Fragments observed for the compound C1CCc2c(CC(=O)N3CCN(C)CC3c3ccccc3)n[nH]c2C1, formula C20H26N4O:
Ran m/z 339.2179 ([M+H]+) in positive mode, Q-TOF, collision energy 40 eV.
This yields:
(206.1297) 100; (135.0926) 91; (163.0882) 41; (162.1036) 23; (134.0974) 19; (177.1394) 18; (220.1456) 16; (160.1130) 7; (107.0611) 2
